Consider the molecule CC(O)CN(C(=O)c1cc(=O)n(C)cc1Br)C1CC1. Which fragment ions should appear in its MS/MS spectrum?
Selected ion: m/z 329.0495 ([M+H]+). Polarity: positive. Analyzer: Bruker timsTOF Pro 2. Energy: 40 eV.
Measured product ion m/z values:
intense (over 30%): [185.9560 [C6H5BrNO+], 213.9505 [C7H5BrNO2+], 157.9609 [C5H5BrN+], 186.9635 [C6H6BrNO+]]
moderate (5 to 30%): [78.0345 [C5H4N+], 187.9714 [C6H7BrNO+], 225.9869, 144.9292, 79.0418 [C5H5N+], 155.9452 [C5H3BrN+], 147.0692, 119.0742, 148.0768, 216.0030, 231.9607, 116.9345]
Ion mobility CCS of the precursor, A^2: 165.1
